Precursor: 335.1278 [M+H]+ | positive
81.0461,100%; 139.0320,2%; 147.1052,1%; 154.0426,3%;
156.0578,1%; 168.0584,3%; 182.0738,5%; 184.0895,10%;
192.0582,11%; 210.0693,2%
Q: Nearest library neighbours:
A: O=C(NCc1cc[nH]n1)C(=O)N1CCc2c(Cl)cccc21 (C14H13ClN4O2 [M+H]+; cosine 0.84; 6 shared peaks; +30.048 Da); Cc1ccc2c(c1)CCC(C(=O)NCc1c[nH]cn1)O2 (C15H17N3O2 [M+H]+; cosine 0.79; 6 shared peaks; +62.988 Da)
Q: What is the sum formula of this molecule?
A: C16H19ClN4O2
Q: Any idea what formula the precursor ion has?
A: C16H20ClN4O2+
Q: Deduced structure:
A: CCc1ccc(Cl)c(CC)c1NC(=O)C(=O)NCc1cc[nH]n1
Q: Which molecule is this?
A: N'-(3-chloro-2,6-diethylphenyl)-N-[(1H-pyrazol-3-yl)methyl]ethanediamide
Q: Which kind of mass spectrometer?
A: Bruker timsTOF Pro 2
Q: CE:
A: 40 eV
Q: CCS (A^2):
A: 188.7
